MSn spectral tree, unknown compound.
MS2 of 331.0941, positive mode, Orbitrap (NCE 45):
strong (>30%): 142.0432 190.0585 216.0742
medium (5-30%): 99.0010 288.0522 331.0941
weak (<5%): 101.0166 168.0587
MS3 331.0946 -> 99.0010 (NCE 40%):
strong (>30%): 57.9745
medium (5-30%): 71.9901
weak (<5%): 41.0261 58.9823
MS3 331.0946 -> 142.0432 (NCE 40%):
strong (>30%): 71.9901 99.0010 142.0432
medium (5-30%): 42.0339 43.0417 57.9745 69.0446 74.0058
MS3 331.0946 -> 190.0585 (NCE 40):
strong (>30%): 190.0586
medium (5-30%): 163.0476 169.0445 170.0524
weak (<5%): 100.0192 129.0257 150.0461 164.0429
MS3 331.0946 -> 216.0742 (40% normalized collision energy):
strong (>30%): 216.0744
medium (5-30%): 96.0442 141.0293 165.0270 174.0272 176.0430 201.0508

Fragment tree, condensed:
C12H14F3N6S+ -(C9H11F3N4)-> C3H3N2S+
C12H14F3N6S+ -(C7H6F3N3)-> C5H8N3S+
C12H14F3N6S+ -(C5H7N3S)-> C7H7F3N3+
C12H14F3N6S+ -(C3H5N3S)-> C9H9F3N3+
Q: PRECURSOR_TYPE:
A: [M+H]+
Q: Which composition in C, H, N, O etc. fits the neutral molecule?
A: C12H13F3N6S
Q: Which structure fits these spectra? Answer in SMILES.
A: Cc1nnc(N2CCN(c3nccc(C(F)(F)F)n3)CC2)s1
